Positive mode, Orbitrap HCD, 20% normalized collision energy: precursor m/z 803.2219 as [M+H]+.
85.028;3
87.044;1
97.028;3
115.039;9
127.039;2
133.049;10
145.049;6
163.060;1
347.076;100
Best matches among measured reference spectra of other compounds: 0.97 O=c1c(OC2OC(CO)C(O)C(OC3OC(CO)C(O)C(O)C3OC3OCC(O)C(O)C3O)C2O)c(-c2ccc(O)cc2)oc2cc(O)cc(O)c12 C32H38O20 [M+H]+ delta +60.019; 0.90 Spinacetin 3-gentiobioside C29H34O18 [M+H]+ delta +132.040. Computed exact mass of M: 802.2168. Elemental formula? C34H42O22. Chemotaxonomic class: Flavonoids / Flavonoid glycosides. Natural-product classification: Shikimates and Phenylpropanoids > Flavonoids > Flavonols. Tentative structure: COc1cc(-c2oc3cc(O)c(OC)c(O)c3c(=O)c2OC2OC(COC3OC(CO)C(O)C(O)C3O)C(O)C(O)C2OC2OCC(O)(CO)C2O)ccc1O. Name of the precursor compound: 3-O-[b-D-Apiofuranosyl-(1-2)-[b-D-glucopyranosyl-(. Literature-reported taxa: Spinacia oleracea.
